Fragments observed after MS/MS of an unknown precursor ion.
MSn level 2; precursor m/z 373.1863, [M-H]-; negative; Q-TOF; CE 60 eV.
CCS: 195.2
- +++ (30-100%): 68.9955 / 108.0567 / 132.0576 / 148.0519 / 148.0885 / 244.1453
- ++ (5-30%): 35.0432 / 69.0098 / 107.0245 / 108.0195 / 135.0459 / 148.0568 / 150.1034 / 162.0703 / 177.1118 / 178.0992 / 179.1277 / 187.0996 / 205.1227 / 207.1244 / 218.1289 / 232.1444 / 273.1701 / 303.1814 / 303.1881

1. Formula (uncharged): C17H25F3N4O2
2. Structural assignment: C(O)(CN1CCCC(c2n[nH]cc2NC(=O)C2CCCC2)C1)C(F)(F)F
